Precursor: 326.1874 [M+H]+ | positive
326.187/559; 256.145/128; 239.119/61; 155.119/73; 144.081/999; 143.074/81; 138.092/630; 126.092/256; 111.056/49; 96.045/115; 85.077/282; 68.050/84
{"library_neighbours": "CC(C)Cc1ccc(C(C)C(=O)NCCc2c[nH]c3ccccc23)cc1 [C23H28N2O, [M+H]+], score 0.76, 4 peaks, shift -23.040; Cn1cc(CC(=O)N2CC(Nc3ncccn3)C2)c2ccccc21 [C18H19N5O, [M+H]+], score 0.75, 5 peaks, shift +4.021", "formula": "C19H23N3O2", "fragments": "144.081 C10H10N+, 138.092 C8H12NO+, 85.077 C4H9N2+", "smiles": "CCCc1nc(C)c(CNC(=O)Cc2c[nH]c3c(C)cccc23)o1", "instrument": "Bruker timsTOF Pro 2", "collision_energy": "20/40/60 eV combined", "ccs": "174.5"}
